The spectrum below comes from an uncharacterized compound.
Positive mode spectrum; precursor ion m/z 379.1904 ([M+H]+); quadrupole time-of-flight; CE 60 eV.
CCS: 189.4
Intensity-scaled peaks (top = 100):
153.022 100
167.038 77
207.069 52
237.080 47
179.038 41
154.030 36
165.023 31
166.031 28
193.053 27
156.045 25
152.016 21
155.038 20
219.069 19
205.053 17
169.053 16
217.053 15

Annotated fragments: 237.080 C12H14ClN2O+, 207.069 C11H12ClN2+, 179.038 C9H8ClN2+, 167.038 C8H8ClN2+, 153.022 C7H6ClN2+. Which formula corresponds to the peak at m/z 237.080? C12H14ClN2O+. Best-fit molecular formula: C19H27ClN4O2. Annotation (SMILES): CC(C)Cc1noc(CNc2cc(Cl)ccc2N2CCC(CO)CC2)n1.
